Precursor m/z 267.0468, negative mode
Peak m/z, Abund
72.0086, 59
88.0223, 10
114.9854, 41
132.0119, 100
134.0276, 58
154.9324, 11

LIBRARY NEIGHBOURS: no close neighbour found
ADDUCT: [M-H]-
FORMULA: C8H16N2O4S2
FRAGMENTS: 134.0276 C4H8NO2S-; 132.0119 C4H6NO2S-; 114.9854 C4H3O2S-; 88.0223 C3H6NS-; 72.0086 C2H2NO2-
CLASS: Amino acids, peptides, and analogues
SMILES: NC(CCSSCCC(N)C(=O)O)C(=O)O
REPORTED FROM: Homo sapiens
INSTRUMENT: Orbitrap ID-X
COLLISION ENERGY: 20% (normalized)
